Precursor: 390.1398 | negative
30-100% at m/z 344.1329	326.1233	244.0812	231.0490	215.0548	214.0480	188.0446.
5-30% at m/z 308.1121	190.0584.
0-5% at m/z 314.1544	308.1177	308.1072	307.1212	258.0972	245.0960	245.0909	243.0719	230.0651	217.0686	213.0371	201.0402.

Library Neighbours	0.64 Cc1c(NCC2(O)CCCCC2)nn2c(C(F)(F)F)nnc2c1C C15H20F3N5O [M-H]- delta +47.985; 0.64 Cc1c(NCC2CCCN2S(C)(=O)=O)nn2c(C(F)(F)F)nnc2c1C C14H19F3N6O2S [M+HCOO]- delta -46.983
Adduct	[M+HCOO]-
Formula	C14H18F3N5O2
Fragments	344.1329 C14H17F3N5O2-; 326.1233 C14H15F3N5O-; 244.0812 C9H9F3N5-; 215.0548 C8H6F3N4-
Smiles	n1nc(C(F)(F)F)n2nc(N3CCCC(O)(CO)C3)c(C)c(C)c12
Instrument	Bruker timsTOF Pro 2
Collision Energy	40 eV
Ccs	183.3
